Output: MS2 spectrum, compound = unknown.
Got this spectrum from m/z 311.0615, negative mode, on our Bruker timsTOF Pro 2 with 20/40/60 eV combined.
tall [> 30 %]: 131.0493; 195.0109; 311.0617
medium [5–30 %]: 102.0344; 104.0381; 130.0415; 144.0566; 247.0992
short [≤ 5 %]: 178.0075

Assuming [M-H]-, what neutral mass results? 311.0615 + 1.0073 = 312.0688 Da.
10 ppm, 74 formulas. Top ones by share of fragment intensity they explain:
C12H13FN4O3S -1.5 ppm, 100%
C15H12N4O2S +2.2 ppm, 100%
C10H13ClN8S +4.9 ppm, 98%
C12H10F2N4O4 +5.7 ppm, 98%
Tied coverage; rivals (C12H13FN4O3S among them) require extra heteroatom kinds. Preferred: C15H12N4O2S, +2.2 ppm, RDBE 12.
Which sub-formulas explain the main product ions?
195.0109 C7H5N3O2S-, loss of C8H6N
178.0075 C7H4N3OS-, loss of C8H7NO
130.0415 C7H4N3-, loss of C8H7NO2S
102.0344 C7H4N-, loss of C8H7N3O2S
Annotation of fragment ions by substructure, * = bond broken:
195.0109 *S(=O)(=O)Nc1ccc2[nH]ncc2c1
130.0415 *Nc1ccc2[nH]ncc2c1
102.0344 *c1ccccc1C#N
Compound: N#Cc1ccccc1CS(=O)(=O)Nc1ccc2[nH]ncc2c1; Formula: C15H12N4O2S
